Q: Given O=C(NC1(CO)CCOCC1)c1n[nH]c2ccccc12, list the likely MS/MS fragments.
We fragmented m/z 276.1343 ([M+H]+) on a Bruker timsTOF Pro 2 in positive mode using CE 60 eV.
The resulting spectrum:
Mz = 89.039 int = 145
Mz = 90.034 int = 652 ann = C6H4N+
Mz = 117.045 int = 343 ann = C7H5N2+
Mz = 145.040 int = 999 ann = C8H5N2O+
